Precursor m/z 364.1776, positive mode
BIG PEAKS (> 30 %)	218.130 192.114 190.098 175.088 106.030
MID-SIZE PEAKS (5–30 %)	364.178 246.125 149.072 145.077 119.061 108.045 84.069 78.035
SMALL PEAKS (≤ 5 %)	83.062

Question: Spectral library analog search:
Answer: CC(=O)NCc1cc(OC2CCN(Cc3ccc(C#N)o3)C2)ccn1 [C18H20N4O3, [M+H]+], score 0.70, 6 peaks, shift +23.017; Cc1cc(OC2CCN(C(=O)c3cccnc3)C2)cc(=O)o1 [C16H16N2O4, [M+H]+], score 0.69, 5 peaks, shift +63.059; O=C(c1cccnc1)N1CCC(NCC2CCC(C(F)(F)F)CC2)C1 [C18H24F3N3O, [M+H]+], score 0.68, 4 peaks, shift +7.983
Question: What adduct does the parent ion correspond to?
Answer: [M+H]+
Question: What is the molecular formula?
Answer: C20H21N5O2
Question: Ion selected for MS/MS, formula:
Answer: C20H22N5O2+
Question: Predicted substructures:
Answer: amide; benzene ring; pyridine; piperazine; imidazole
Question: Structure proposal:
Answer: CC(C(=O)N1CCN(C(=O)c2cccnc2)CC1)n1cnc2ccccc21
Question: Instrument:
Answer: Bruker timsTOF Pro 2
Question: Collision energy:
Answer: 40 eV
Question: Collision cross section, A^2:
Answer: 181.4
